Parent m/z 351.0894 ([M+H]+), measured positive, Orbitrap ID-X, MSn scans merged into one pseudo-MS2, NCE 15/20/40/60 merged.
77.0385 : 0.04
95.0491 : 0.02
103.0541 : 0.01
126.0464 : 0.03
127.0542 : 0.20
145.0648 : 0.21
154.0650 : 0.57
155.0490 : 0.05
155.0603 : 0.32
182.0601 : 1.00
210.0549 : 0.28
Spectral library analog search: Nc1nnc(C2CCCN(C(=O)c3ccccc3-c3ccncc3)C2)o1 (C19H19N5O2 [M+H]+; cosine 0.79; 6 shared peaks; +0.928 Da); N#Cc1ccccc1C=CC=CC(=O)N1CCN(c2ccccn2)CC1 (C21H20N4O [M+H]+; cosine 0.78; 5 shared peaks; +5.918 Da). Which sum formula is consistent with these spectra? C20H15ClN2O2. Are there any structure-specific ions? 77.0385 = phenyl. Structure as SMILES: Cc1cc(Cl)ccc1NC(=O)CN1C(=O)c2cccc3cccc1c23. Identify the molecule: N-(4-chloro-2-methylphenyl)-2-(2-oxobenzo[cd]indol-1(2H)-yl)acetamide.
